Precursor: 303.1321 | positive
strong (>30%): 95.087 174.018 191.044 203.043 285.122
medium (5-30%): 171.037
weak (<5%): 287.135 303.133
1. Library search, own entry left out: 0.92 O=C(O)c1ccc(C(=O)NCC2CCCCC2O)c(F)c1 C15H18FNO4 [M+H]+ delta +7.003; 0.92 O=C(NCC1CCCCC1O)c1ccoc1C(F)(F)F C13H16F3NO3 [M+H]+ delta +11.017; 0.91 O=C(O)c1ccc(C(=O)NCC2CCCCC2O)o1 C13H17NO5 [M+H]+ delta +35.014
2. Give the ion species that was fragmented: [M+H]+
3. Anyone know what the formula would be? C14H17F3N2O2
4. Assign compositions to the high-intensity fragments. 285.122 C14H16F3N2O+; 203.043 C8H6F3N2O+; 191.044 C7H6F3N2O+; 174.018 C7H3F3NO+; 95.087 C7H11+
5. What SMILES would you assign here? n1cccc(C(=O)NCC(O)C2CCCC2)c1C(F)(F)F
6. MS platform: Bruker timsTOF Pro 2
7. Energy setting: 20 eV
8. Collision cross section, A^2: 243.7
